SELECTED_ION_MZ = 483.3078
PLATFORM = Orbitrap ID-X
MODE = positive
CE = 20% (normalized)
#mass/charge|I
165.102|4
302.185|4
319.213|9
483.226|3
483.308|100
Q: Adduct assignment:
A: [M+H]+
Q: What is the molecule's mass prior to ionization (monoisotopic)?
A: 482.3005
Q: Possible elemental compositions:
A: C26H38N6O3 (0.0 ppm), C21H47ClN6S2 (+2.7 ppm), C25H42F4O4 (-2.9 ppm), C34H39FO (+4.2 ppm), C17H43N10O2PS (-4.9 ppm); 50 CHNOPSFCl formulas within 5 ppm
Q: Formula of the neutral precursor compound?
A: C26H38N6O3
Q: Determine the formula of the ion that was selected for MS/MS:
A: C26H39N6O3+
Q: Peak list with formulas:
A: 319.213 C17H27N4O2+, 302.185 C17H24N3O2+, 165.102 C9H13N2O+
Q: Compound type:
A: Organic acids and derivatives > Carboxylic acids and derivatives > Amino acids, peptides, and analogues
Q: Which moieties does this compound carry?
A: amide; guanidine; benzene ring
Q: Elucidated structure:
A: NC(=O)C(Cc1ccccc1)NC(=O)C(CCCN=C(N)N)NC(=O)C12CC3CC(CC(C3)C1)C2
